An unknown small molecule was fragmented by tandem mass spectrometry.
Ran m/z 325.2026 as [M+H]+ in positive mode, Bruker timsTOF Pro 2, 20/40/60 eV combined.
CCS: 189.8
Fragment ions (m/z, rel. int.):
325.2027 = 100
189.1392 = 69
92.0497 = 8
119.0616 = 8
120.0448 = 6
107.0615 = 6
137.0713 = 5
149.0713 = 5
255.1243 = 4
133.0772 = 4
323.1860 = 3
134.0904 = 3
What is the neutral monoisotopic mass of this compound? 324.1950. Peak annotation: 189.1392 C12H17N2+; 120.0448 C7H6NO+; 119.0616 C7H7N2+; 107.0615 C6H7N2+; 92.0497 C6H6N+. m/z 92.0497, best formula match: C6H6N+. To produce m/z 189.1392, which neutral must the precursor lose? C7H8N2O. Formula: C19H24N4O. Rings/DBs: 10. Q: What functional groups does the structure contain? amide; aniline nitrogen; pyridine; piperidine. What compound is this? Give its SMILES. c1nc(C)ccc1C(=O)NCc1ccc(N2CCC(C)CC2)nc1.
